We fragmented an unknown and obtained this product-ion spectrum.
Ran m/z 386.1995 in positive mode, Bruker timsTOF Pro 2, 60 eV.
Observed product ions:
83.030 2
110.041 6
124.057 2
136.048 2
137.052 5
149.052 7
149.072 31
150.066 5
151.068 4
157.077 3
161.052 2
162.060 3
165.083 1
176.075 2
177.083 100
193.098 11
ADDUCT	[M+H]+
FORMULA	C20H24FN5O2
GROUPS	amide, benzene ring, imidazole, pyrazole, aryl fluoride
SMILES	CC1Cc2c(C(=O)NCCc3nc4c(F)cccc4n3C)nn(C)c2C(C)O1
